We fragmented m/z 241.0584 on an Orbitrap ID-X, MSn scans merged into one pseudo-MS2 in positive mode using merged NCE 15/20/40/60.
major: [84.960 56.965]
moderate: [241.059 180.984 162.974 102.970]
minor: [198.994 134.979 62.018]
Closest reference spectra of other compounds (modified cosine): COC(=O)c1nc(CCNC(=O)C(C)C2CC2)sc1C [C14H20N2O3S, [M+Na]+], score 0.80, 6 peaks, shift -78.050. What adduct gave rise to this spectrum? [M+Na]+. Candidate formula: C11H10N2O3. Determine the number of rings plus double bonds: 8. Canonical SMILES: COc1ccc(-n2ccc(C(=O)O)n2)cc1.
